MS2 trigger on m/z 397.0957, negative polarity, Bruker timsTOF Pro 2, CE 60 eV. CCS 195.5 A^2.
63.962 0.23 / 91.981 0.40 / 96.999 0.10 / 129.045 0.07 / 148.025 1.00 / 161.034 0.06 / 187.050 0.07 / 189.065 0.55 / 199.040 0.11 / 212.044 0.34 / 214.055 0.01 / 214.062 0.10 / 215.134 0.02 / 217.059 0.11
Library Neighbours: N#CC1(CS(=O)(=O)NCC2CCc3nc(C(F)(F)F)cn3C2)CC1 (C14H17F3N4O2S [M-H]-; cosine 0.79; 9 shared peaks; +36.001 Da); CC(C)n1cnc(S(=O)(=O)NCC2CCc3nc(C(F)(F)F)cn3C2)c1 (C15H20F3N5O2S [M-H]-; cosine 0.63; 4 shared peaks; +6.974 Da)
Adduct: [M-H]-
Formula: C17H17F3N4O2S
Precursor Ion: C17H16F3N4O2S-
Fragments: 189.065 C8H8F3N2-; 91.981 CH2NO2S-; 63.962 O2S-
Smiles: N#Cc1cccc(CS(=O)(=O)NCC2CCc3nc(C(F)(F)F)cn3C2)c1
Name: 1-(3-cyanophenyl)-N-{[2-(trifluoromethyl)-5H,6H,7H,8H-imidazo[1,2-a]pyridin-6-yl]methyl}methanesulfonamide
